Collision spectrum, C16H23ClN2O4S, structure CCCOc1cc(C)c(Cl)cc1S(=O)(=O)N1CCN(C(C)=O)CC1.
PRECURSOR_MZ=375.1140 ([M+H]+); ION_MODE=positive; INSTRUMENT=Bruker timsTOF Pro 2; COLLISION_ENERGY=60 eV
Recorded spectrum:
68.0496	86
77.0388	194
85.0760	646
87.0917	999
97.0111	291
98.9999	158
109.0111	89
110.0184	77
112.0080	334
115.0130	69
126.0143	91
144.9877	216
157.0065	72
160.9832	391
172.9819	63
184.9823	93
188.9782	118
